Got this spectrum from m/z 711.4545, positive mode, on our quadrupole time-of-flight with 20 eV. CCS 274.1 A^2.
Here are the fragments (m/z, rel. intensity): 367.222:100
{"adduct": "[2M+Na]+", "neutral_mass": "344.2325", "formula": "C18H28N6O", "fragments": "367.222 C18H28N6NaO+"}
